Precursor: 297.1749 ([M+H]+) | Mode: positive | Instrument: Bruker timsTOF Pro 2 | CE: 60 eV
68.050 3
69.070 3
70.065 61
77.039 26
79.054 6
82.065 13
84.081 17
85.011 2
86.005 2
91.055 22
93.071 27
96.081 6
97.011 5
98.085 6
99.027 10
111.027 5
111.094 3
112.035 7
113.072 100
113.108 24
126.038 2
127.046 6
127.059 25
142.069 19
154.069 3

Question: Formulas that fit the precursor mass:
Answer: C14H30ClO2P (+1.4 ppm), C14H24N4OS (+1.8 ppm), C13H26ClFN2O2 (+3.2 ppm), C11H28N4OS2 (-9.6 ppm); 18 CHNOPSFCl formulas within 10 ppm
Question: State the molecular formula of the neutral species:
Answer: C14H24N4OS
Question: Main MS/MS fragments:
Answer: 113.108 C6H13N2+; 113.072 C5H9N2O+; 70.065 C4H8N+
Question: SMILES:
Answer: C1CN(C(N)=O)CCCN1Cc1ncc(C(C)(C)C)s1
